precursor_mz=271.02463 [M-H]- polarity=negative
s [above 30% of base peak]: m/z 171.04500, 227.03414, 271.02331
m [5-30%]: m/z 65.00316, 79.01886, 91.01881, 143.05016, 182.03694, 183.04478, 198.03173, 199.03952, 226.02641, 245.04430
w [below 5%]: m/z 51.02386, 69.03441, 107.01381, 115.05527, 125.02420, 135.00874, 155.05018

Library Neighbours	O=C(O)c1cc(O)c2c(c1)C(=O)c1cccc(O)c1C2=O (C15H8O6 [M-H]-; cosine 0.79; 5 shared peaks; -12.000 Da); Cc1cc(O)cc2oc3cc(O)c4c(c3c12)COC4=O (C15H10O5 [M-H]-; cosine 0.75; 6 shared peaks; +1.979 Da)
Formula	C14H8O6
Fragments	227.03414 C13H7O4-; 226.02641 C13H6O4-; 199.03952 C12H7O3-; 183.04478 C12H7O2-; 182.03694 C12H6O2-
Groups	carboxylic acid, phenol, benzene ring
Smiles	O=C(O)c1cc(O)c2c(=O)c3cc(O)ccc3oc2c1
Instrument	Orbitrap ID-X, MSn scans merged into one pseudo-MS2
Collision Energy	merged NCE 20/40/45/60
